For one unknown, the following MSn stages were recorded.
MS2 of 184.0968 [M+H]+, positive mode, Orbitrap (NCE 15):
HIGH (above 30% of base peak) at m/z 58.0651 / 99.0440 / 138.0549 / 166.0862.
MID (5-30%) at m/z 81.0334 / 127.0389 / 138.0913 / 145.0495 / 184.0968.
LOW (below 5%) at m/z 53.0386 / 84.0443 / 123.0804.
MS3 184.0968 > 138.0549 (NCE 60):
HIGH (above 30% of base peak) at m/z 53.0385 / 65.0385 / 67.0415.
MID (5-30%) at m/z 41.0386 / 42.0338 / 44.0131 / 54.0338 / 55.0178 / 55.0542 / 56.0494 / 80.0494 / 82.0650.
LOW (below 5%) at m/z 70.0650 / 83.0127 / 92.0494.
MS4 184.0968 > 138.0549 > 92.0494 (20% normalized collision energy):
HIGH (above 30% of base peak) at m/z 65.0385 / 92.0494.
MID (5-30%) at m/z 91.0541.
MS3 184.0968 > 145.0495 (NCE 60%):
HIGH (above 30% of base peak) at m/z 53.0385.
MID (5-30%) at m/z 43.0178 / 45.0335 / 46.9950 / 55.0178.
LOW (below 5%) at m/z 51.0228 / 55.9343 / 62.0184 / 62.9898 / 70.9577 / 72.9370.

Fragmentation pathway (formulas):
C9H14NO3+ -(C2H6O)-> C7H8NO2+ -(CH2O2)-> C6H6N+
{"formula": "C9H13NO3", "smiles": "O=C(O)C1(C(=O)NC2CC2)CCC1", "name": "1-(cyclopropylcarbamoyl)cyclobutane-1-carboxylic acid"}
